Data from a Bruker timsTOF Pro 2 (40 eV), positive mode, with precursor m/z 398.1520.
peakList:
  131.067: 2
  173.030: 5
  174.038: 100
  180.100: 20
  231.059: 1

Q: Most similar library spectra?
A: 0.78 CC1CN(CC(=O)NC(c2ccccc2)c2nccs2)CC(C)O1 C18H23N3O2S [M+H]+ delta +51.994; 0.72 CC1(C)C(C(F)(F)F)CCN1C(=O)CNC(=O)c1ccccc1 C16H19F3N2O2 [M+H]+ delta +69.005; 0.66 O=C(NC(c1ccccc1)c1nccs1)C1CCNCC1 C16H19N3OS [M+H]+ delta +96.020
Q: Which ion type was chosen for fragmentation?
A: [M+H]+
Q: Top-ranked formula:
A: C19H22F3N3OS
Q: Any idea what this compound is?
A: N-[phenyl(1,3-thiazol-2-yl)methyl]-2-{[2-(trifluoromethyl)cyclohexyl]amino}acetamide
Q: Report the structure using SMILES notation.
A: C1(NCC(=O)NC(c2ccccc2)c2nccs2)CCCCC1C(F)(F)F
